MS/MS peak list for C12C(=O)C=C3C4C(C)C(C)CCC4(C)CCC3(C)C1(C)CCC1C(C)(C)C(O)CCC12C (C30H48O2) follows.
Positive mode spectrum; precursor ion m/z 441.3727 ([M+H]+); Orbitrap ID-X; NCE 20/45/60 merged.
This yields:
```text
(441.3724 100)
(149.0956 15)
(95.0850 14)
(107.0850 10)
(121.1007 9)
(109.1007 9)
(81.0694 9)
(135.1163 8)
```
